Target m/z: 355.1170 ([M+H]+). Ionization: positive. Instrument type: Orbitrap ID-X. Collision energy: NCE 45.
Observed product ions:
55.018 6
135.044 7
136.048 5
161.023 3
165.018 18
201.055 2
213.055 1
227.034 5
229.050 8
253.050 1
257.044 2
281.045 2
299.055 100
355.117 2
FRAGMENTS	299.055 C16H11O6+, 229.050 C13H9O4+, 227.034 C13H7O4+, 135.044 C8H7O2+
FORMULA	C20H18O6
RDBE	12
SMILES	CC(C)=CCc1c(O)cc(O)c2c(=O)c(-c3ccc(O)cc3O)coc12
NAME	2,3-Dehydrokievitone
